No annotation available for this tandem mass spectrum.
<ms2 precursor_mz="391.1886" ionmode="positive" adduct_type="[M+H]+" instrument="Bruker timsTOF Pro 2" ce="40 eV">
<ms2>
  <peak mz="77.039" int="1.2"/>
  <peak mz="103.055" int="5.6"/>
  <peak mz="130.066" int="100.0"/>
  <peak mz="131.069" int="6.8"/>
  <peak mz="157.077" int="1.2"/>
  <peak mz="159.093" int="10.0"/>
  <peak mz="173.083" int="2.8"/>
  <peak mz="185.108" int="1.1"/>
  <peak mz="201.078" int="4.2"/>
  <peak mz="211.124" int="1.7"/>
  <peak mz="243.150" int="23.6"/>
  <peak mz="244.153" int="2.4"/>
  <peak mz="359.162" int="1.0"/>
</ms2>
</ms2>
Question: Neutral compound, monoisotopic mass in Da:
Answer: 390.1804
Question: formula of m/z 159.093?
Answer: C10H11N2+
Question: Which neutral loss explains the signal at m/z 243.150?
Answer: C6H4N4O
Question: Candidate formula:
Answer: C21H22N6O2
Question: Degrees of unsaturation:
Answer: 14
Question: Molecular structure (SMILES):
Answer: COC1(c2nc(-c3cnccn3)no2)CCN(Cc2ccc(C#N)cc2C)CC1
Question: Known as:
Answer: 4-({4-methoxy-4-[3-(pyrazin-2-yl)-1,2,4-oxadiazol-5-yl]piperidin-1-yl}methyl)-3-methylbenzonitrile
